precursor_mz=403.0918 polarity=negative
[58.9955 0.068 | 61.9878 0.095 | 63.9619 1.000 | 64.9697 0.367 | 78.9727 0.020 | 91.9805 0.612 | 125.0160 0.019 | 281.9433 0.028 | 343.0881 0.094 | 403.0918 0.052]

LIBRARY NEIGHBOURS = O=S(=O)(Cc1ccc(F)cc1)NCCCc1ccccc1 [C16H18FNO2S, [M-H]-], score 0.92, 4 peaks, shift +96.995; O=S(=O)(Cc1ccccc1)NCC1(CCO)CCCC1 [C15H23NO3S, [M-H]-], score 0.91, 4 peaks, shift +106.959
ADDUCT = [M-H]-
FORMULA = C17H25ClN2O3S2
SMILES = C1(CNS(=O)(=O)Cc2ccccc2Cl)(N2CCSCC2)CCOCC1
INSTRUMENT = Orbitrap ID-X
COLLISION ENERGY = NCE 45
